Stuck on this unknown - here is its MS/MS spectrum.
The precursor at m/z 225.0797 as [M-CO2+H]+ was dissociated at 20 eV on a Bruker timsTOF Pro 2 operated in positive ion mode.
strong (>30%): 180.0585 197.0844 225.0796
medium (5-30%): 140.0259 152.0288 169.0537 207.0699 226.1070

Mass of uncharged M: 268.0615. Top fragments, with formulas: 207.0699 C11H12ClN2+; 197.0844 C10H14ClN2+; 180.0585 C10H11ClN+; 169.0537 C8H10ClN2+; 152.0288 C8H7ClN+; 140.0259 C7H7ClN+. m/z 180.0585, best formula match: C10H11ClN+. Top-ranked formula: C12H13ClN2O3. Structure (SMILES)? c1ccc(Cl)c(N2CCC(NC(=O)C(=O)O)C2)c1.
